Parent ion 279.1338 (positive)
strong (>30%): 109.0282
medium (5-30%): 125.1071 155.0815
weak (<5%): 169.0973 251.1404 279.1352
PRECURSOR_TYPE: [M+H]+. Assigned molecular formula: C14H18N2O4. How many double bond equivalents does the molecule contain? 7. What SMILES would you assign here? CCCN(C(=O)c1occc1C)C1CC(=O)N(C)C1=O. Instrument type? Orbitrap ID-X. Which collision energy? 20% (normalized).
